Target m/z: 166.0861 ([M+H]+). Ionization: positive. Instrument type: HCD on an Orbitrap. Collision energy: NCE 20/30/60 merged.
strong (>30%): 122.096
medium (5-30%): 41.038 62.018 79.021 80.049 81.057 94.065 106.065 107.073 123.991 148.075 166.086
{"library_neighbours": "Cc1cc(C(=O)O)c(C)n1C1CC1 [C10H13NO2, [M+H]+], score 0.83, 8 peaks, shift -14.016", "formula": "C9H11NO2", "fragments": "122.096 C8H12N+; 107.073 C7H9N+; 94.065 C6H8N+; 81.057 C5H7N+; 80.049 C5H6N+", "neutral_losses": "CO2 (carbon dioxide) to 122.096", "name": "1-cyclopropyl-2-methyl-1H-pyrrole-3-carboxylic acid", "smiles": "Cc1c(C(=O)O)ccn1C1CC1"}
